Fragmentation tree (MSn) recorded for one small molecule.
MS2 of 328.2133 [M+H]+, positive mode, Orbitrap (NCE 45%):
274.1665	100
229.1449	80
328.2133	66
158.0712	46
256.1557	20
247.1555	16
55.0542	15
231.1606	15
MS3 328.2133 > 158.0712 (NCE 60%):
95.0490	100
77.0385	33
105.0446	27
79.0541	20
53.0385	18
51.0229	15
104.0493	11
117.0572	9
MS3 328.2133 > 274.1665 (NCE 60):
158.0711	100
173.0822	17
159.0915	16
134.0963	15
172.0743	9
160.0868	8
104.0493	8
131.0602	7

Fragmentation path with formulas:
C18H26N5O+ -(C9H18N2O)-> C9H8N3+
C18H26N5O+ -(C4H6)-> C14H20N5O+
Formula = C18H25N5O
Smiles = CCN(CC)c1nc(C(=O)NCC2CC2)nc2nc(C)cc(C)c12
Name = N-(CYCLOPROPYLMETHYL)-4-(DIETHYLAMINO)-5,7-DIMETHYLPYRIDO[2,3-D]PYRIMIDINE-2-CARBOXAMIDE
